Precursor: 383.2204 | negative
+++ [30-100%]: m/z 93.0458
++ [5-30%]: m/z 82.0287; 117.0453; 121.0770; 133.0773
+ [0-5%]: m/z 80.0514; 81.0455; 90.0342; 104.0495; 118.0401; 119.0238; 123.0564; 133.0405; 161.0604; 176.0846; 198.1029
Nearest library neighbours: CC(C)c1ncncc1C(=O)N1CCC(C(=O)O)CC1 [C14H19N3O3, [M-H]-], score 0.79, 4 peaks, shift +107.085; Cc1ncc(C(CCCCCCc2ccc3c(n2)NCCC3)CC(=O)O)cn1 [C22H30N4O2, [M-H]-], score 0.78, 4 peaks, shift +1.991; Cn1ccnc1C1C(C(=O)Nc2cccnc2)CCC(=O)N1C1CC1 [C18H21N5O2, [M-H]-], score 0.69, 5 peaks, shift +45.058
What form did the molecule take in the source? [M-H]-
Based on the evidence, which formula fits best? C20H28N6O2
Composition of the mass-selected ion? C20H27N6O2-
Determine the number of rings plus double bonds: 10
Can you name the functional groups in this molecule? amide, lactam, pyridine, pyrazole
What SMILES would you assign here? CNC(=O)c1cccnc1NCC1CC(=O)N(C(C)(C)C)C1c1cnn(C)c1
Instrument: Bruker timsTOF Pro 2
Collision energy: 60 eV
CCS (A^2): 198.1
